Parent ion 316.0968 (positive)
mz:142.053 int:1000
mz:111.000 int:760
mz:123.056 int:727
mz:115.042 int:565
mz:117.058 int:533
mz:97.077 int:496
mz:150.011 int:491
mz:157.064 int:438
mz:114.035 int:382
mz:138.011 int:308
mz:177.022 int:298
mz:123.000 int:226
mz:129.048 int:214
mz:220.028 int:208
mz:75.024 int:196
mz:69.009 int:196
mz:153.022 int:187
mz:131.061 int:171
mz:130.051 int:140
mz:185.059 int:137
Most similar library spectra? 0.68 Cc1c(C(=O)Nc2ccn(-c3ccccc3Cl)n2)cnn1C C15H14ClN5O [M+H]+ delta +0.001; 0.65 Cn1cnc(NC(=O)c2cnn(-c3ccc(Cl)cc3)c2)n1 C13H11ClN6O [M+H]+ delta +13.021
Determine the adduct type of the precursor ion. [M+H]+
So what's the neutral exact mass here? 315.0887
Identify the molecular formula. C15H14ClN5O
Peak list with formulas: 220.028 C10H7ClN3O+; 177.022 C9H6ClN2+; 142.053 C9H6N2+; 123.056 C6H7N2O+; 111.000 C6H4Cl+; 97.077 C5H9N2+; 75.024 C6H3+
Compound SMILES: Cc1cc(C(=O)Nc2ccn(-c3ccccc3Cl)n2)n(C)n1
Instrument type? Bruker timsTOF Pro 2
CE: 60 eV
Collision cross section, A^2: 169.0
